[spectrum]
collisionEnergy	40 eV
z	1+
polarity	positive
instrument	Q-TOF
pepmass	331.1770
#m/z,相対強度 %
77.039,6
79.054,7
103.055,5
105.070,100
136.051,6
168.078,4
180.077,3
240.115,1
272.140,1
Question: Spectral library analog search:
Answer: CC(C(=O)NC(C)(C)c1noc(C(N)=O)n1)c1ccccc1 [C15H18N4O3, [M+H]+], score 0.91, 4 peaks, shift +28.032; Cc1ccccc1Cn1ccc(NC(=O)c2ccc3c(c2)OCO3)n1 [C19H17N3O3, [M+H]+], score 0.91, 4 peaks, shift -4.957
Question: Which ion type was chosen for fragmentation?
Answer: [M+H]+
Question: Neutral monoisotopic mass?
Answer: 330.1692
Question: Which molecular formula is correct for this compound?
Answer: C17H22N4O3
Question: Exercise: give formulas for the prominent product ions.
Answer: 136.051 C6H6N3O+; 105.070 C8H9+; 103.055 C8H7+; 79.054 C6H7+; 77.039 C6H5+
Question: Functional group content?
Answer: amide, methoxy, benzene ring, pyrazole
Question: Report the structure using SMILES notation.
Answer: c1c(C)cccc1CN(C)C(=O)C(=O)Nc1ccn(CCOC)n1
Question: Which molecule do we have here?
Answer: N-[1-(2-methoxyethyl)-1H-pyrazol-3-yl]-N'-methyl-N'-[(3-methylphenyl)methyl]ethanediamide
